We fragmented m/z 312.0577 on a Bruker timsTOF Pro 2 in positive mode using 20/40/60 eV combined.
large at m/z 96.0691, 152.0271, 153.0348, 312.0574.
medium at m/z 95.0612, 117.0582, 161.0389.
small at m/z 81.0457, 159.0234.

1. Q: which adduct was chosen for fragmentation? [M+H]+
2. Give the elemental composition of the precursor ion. C13H15ClN3O2S+
3. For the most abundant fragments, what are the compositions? 152.0271 C6H6N3S+; 117.0582 C8H7N+; 96.0691 C5H8N2+; 95.0612 C5H7N2+
4. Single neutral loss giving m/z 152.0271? C7H9ClO2
5. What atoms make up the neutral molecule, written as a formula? C13H14ClN3O2S
6. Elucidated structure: Cc1n[nH]c(C)c1S(=O)(=O)N1CCc2c(Cl)cccc21
